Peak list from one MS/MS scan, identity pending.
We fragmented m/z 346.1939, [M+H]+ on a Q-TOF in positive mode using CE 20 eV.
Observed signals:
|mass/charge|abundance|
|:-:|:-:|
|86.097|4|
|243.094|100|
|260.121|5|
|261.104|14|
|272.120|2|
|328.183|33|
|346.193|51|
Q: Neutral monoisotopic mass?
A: 345.1853
Q: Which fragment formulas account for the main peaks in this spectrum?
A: 328.183 C19H23FN3O+; 260.121 C14H15FN3O+; 243.094 C14H12FN2O+
Q: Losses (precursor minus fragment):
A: H2O (water) to 328.183
Q: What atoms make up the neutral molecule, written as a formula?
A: C19H24FN3O2
Q: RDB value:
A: 9
Q: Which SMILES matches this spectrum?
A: CCCC(O)CNC(=O)c1nn(-c2ccc(F)cc2)c2c1CCCC2
Q: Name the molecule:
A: 1-(4-fluorophenyl)-N-(2-hydroxypentyl)-4,5,6,7-tetrahydro-1H-indazole-3-carboxamide
